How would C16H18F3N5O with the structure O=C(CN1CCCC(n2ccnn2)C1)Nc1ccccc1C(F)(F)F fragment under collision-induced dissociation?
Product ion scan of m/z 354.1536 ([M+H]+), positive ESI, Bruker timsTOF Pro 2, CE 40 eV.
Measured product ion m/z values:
FAINT, <5%: 84.0818	124.0765	225.1026	231.0748	265.1151
MODERATE, 5-30%: 112.0764	116.0875	154.0470	174.0532	255.1109	285.1215
INTENSE, >30%: 96.0812
